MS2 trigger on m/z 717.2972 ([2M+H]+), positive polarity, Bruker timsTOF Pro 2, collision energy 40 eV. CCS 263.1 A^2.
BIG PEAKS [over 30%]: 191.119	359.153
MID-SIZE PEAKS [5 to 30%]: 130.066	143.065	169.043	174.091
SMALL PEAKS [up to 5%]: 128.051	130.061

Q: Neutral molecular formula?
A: C18H22N4O2S
Q: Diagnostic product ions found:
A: 130.066 = indolylmethyl (quinolinium)
Q: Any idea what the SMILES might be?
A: CCCc1cnc(NC(=O)NC(CO)Cc2c[nH]c3ccccc23)s1
